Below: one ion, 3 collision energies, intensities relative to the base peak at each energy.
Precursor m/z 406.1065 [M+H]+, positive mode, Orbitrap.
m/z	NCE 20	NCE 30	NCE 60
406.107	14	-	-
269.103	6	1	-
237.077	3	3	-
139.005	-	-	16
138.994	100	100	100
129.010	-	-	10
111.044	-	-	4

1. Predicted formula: C21H16ClN5O2
2. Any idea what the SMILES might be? COCCn1c(NC(=O)c2ccccc2Cl)c(C#N)c2nc3ccccc3nc21
3. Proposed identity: 2-chloro-N-[3-cyano-1-(2-methoxyethyl)-1H-pyrrolo[2,3-b]quinoxalin-2-yl]benzamide
